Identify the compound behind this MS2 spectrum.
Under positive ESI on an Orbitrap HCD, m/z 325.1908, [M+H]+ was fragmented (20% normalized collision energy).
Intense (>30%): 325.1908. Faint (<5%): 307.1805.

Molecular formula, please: C20H24N2O2
Which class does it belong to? Alkaloids and derivatives > Cinchona alkaloids
Compound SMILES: C=CC1CN2CCC1CC2C(O)c1ccnc2ccc(OC)cc12
Known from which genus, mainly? Cinchona
